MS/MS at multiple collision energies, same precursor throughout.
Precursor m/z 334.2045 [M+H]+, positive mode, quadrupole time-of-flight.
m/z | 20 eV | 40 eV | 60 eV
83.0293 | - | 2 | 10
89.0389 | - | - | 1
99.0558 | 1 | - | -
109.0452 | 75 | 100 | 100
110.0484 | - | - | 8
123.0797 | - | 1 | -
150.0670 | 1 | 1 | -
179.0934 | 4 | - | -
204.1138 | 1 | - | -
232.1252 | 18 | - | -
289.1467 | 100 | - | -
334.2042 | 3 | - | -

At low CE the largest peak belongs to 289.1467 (C15H18FN4O+); by high CE, 109.0452 (C7H6F+) is largest.
Annotate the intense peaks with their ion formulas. 289.1467 C15H18FN4O+, 232.1252 C13H15FN3+, 109.0452 C7H6F+
Which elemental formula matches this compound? C17H24FN5O
Structure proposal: CN(Cc1ccc(F)cc1)C(=O)NCC(c1cnn(C)c1)N(C)C
